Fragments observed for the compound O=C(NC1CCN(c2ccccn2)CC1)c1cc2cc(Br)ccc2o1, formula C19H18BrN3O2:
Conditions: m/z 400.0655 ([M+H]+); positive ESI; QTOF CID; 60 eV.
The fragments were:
strong (>30%): 107.0609 [C6H7N2+]
medium (5-30%): 78.0342 [C5H4N+] 133.0766 [C8H9N2+] 161.1077 [C10H13N2+]
weak (<5%): 119.0604 [C7H7N2+] 146.0837 [C9H10N2+] 222.9389 [C9H4BrO2+]
CCS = 193.5
